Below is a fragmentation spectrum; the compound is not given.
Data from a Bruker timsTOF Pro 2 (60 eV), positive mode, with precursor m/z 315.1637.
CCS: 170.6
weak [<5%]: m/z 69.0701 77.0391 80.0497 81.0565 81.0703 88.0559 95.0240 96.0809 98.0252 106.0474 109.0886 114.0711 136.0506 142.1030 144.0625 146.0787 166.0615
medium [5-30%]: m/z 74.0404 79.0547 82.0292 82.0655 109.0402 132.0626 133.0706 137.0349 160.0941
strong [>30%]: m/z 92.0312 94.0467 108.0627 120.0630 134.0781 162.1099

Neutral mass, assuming [M+H]+: 315.1637 - 1.0073 = 314.1564 Da.
32 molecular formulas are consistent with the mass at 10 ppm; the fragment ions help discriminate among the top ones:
C14H20F2N4O2 +3.2 ppm, 100%
C9H21ClF2N8 +5.9 ppm, 95%
C13H22N4O5 -8.3 ppm, 96%
C9H18F4N8 -8.4 ppm, 92%
Assigning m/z 74.0404 as C3H5FN+ works for C14H20F2N4O2; the same peak has no subformula in C13H22N4O5.
Best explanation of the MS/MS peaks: C14H20F2N4O2 (+3.2 ppm, RDBE 6).
With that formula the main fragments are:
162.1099 C8H14F2N+, loss of C6H7N3O2
134.0781 C6H10F2N+, loss of C8H11N3O2
120.0630 C5H8F2N+, loss of C9H13N3O2
109.0402 C5H5N2O+, loss of C9H16F2N2O
108.0627 C4H8F2N+, loss of C10H13N3O2
94.0467 C3H6F2N+, loss of C11H15N3O2
92.0312 C3H4F2N+, loss of C11H17N3O2
82.0655 C5H8N+, loss of C9H13F2N3O2
82.0292 C4H4NO+, loss of C10H17F2N3O
Observed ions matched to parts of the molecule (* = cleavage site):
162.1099 *CC1CCN(CC(F)F)CC1
134.0781 *CCN(CC*)CC(F)F
109.0402 *c1cc(OC)ncn1
82.0655 *C1CCN(*)CC1
The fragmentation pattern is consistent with c1(C(=O)NCC2CCN(CC(F)F)CC2)cc(OC)ncn1, formula C14H20F2N4O2.
